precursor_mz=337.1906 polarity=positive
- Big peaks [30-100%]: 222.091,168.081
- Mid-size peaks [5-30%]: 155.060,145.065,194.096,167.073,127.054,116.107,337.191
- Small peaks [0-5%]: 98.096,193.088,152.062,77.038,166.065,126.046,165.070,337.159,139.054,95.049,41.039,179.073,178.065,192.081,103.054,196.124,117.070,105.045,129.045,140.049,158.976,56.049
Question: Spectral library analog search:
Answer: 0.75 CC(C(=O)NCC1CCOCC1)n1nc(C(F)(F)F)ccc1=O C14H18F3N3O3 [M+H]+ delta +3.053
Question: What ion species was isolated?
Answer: [M+H]+
Question: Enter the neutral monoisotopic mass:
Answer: 336.1838
Question: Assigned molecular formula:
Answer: C21H24N2O2
Question: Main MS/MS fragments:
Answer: 222.091 C15H12NO+, 194.096 C14H12N+, 193.088 C14H11N+, 155.060 C10H7N2+, 145.065 C10H9O+, 127.054 C10H7+
Question: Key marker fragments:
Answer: 77.038 = phenyl
Question: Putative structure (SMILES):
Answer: CC12CCC(C(=O)Nc3ccccc3-n3cccc3)(CC1=O)C2(C)C
Question: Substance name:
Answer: 4,7,7-trimethyl-3-oxo-N-[2-(1H-pyrrol-1-yl)phenyl]bicyclo[2.2.1]heptane-1-carboxamide
Question: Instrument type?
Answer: Orbitrap ID-X, MSn scans merged into one pseudo-MS2
Question: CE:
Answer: NCE 20/30/40/60 merged
